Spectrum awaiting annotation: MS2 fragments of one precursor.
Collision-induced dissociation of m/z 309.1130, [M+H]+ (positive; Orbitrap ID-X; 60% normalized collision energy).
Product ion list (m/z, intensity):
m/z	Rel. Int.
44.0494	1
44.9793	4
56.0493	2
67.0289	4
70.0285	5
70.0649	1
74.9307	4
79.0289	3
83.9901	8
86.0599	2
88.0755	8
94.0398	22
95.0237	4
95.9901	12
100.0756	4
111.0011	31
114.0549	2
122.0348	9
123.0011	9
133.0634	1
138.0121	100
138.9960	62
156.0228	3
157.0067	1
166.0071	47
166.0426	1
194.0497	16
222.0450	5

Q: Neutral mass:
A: 308.1055
Q: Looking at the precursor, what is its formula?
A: C12H17N6O2S+
Q: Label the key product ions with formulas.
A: 194.0497 C7H8N5S+, 95.9901 C4H2NS+, 88.0755 C4H10NO+, 83.9901 C3H2NS+, 70.0285 C3H4NO+
Q: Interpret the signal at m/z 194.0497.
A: C7H8N5S+
Q: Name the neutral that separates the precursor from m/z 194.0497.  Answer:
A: C5H9NO2
Q: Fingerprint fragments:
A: 100.0756 = methylene-morpholinium
Q: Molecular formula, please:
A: C12H16N6O2S
Q: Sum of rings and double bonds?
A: 8
Q: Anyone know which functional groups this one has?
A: amide, thioether, morpholine, pyrimidine
Q: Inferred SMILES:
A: CCn1nnc2c(SCC(=O)N3CCOCC3)ncnc21
